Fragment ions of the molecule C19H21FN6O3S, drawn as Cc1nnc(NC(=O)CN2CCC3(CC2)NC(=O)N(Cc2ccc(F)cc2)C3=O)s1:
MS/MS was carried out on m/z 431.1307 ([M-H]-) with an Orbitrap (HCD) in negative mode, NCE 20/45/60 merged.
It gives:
+++ (above 30% of base peak) | 288.115 [C15H15FN3O2-]; 114.013 [C3H4N3S-]; 431.130 [C19H20FN6O3S-]; 260.084 [C13H11FN3O2-]
++ (5-30%) | 81.046 [C4H5N2-]; 57.975; 72.986; 109.041 [C5H5N2O-]; 41.998 [CNO-]; 52.019 [C3H2N-]
+ (below 5%) | 219.058 [C11H8FN2O2-]; 358.132; 94.066 [C6H8N-]
